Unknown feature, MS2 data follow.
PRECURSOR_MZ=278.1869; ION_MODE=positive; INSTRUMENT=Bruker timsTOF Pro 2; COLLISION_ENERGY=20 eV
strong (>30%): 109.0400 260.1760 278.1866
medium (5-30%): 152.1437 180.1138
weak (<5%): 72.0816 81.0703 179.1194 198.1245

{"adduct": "[M+H]+", "precursor_ion": "C15H24N3O2+", "neutral_losses": "H2O (water) to 260.1760", "formula": "C15H23N3O2", "rdbe": "6", "smiles": "Cn1cc(C(=O)N2CC(C)(C)OC3(CCCC3)C2)cn1"}
